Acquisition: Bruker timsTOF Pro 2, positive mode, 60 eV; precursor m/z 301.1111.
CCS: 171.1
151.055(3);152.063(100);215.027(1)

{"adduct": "[M+H]+", "formula": "C17H17ClN2O", "fragments": "152.063 C12H8+, 151.055 C12H7+", "smiles": "N1(C(=O)c2cc(-c3ccccc3)ccc2Cl)CCC(N)C1"}
